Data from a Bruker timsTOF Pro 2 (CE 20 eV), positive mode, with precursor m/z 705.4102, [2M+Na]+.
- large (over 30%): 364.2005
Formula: C20H27N3O2
Fragments: 364.2005 C20H27N3NaO2+
